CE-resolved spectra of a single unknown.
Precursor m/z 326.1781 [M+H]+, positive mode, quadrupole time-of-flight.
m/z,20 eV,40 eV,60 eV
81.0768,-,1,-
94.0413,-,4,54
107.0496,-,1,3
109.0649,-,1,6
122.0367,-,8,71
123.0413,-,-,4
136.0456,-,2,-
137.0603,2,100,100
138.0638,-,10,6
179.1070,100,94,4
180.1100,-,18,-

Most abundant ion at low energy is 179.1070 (C11H15O2+); at high energy it is 137.0603 (C8H9O2+).
Fragments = 179.1070 C11H15O2+, 137.0603 C8H9O2+, 122.0367 C7H6O2+, 94.0413 C6H6O+
Formula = C17H27NO3S
Smiles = CCCOc1cc(CN2CCS(=O)C(C)C2C)ccc1OC
Name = 4-[(4-methoxy-3-propoxyphenyl)methyl]-2,3-dimethyl-1lambda4-thiomorpholin-1-one
